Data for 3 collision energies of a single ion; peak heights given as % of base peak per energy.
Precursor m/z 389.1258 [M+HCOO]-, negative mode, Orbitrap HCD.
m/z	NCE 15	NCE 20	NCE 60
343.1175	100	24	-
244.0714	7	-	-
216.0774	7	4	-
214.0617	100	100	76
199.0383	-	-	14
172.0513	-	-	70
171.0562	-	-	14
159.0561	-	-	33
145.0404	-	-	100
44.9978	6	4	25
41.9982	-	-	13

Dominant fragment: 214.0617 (C11H8N3O2-) at low energy, 145.0404 (C8H5N2O-) at high energy.
{"fragments": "214.0617 C11H8N3O2-, 199.0383 C10H5N3O2-, 172.0513 C9H6N3O-, 171.0562 C10H7N2O-, 159.0561 C9H7N2O-, 145.0404 C8H5N2O-, 41.9982 CNO-", "formula": "C20H16N4O2", "name": "Glyantrypine", "smiles": "O=C1NCc2nc3ccccc3c(=O)n2C1Cc1c[nH]c2ccccc12"}
